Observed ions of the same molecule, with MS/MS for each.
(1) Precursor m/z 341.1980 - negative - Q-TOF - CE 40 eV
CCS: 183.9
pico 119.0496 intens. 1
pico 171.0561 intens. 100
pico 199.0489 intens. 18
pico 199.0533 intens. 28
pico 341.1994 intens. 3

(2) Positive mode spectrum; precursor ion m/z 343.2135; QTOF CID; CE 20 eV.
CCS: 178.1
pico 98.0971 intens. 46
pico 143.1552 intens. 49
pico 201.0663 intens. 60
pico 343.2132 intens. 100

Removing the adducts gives 342.2053 from 341.1980 as [M-H]-, 342.2062 from 343.2135 as [M+H]+.
{"formula": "C19H26N4O2", "fragments": "from the [M-H]- precursor, 171.0561 C10H7N2O-", "smiles": "CN(C)CC1CCN(C(=O)CCc2nc3ccccc3c(=O)[nH]2)CC1"}
